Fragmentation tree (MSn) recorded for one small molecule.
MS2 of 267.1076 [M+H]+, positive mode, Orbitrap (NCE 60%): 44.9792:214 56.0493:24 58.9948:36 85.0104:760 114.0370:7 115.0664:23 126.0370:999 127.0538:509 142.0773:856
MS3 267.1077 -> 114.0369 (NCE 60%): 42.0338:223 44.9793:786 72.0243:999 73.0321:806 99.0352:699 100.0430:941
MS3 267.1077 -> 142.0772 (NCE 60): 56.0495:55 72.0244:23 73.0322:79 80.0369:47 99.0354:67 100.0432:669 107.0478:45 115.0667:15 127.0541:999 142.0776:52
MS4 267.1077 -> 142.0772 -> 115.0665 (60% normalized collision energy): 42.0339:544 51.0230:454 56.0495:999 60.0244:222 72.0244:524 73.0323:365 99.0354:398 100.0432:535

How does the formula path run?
C12H16FN4S+ -(C7H8FN3)-> C5H8NS+
C12H16FN4S+ -(C6H7NS)-> C6H9FN3+ -(CHN)-> C5H8FN2+
FORMULA	C12H15FN4S
SMILES	CCc1ncnc(NCc2sc(C)nc2C)c1F
